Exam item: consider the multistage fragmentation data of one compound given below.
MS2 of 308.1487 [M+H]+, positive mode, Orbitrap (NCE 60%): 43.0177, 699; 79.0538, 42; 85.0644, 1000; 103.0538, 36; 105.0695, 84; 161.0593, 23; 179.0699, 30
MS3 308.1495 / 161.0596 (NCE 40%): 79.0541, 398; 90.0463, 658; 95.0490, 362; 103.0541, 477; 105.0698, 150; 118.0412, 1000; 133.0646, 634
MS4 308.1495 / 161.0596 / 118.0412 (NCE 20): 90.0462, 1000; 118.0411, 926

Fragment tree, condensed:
C16H22NO5+, minus C6H13NO3 gives C10H9O2+, minus C2H3O gives C8H6O+
Formula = C16H21NO5
Smiles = COc1cc(C(=O)O)ccc1CCNC(=O)C1(C)CCCO1
Name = 3-methoxy-4-{2-[(2-methyloxolan-2-yl)formamido]ethyl}benzoic acid
